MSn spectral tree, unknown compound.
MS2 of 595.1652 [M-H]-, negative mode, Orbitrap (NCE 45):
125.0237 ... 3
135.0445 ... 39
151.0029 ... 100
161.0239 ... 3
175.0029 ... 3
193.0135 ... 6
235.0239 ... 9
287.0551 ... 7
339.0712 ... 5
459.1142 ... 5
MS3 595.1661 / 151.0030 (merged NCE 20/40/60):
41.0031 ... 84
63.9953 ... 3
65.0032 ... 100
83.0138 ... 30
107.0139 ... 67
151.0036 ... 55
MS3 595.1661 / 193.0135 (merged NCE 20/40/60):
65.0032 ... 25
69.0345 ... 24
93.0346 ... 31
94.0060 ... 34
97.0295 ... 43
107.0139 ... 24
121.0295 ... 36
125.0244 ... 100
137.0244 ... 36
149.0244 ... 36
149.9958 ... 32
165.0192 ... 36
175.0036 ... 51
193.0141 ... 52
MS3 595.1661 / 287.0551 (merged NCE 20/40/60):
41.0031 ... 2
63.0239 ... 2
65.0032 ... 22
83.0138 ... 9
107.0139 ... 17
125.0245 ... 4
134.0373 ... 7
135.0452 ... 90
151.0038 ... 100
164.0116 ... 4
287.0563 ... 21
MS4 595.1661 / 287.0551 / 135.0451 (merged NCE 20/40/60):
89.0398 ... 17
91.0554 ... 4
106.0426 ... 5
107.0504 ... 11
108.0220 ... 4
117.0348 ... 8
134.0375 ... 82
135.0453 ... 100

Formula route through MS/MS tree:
C27H31O15-, minus C20H28O11 gives C7H3O4-
C27H31O15-, minus C18H26O10 gives C9H5O5-
C27H31O15-, minus C12H20O9 gives C15H11O6-, minus C7H4O4 gives C8H7O2-
Q: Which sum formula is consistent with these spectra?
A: C27H32O15
Q: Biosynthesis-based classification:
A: Shikimates and Phenylpropanoids > Flavonoids
Q: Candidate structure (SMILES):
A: C1C(=O)c2c(O)cc(OC3OC(CO)C(O)C(O)C3OC3OC(C)C(O)C(O)C3O)cc2OC1c1ccc(O)c(O)c1
Q: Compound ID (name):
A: Neoeriocitrin
Q: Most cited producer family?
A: Rutaceae
